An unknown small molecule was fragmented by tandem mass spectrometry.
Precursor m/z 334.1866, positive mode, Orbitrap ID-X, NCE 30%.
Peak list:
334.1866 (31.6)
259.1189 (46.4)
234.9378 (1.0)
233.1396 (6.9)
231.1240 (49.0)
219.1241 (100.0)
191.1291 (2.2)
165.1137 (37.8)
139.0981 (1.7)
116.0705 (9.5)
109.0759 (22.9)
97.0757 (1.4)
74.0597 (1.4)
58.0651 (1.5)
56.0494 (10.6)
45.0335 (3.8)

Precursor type [M+H]+; M(neutral) = 334.1866 - 1.0073 = 333.1793 Da.
With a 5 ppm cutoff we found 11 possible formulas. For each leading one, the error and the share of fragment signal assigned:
C12H27F3N3O2P +0.1 ppm, 77%
C10H24N9O2P +0.8 ppm, 100%
C16H31NO2S2 -0.9 ppm, 77%
C16H23N5O3 -2.3 ppm, 100%
Equal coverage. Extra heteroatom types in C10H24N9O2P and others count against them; C16H23N5O3 stands (-2.3 ppm, RDBE 8).
Major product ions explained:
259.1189 C13H15N4O2+, loss of C3H9NO
231.1240 C12H15N4O+, loss of C4H9NO2
219.1241 C11H15N4O+, loss of C5H9NO2
109.0759 C6H9N2+, loss of C10H15N3O3
56.0494 C3H6N+, loss of C13H18N4O3
Which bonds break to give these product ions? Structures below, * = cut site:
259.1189 *C(=O)Cn1c(-n2nc(C)cc2C)nc(CC)cc1=O
231.1240 *Cn1c(-n2nc(C)cc2C)nc(CC)cc1=O
219.1241 *n1c(-n2nc(C)cc2C)nc(CC)cc1=O
Structure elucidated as CCc1cc(=O)n(CC(=O)NCCOC)c(-n2nc(C)cc2C)n1; its formula is C16H23N5O3.
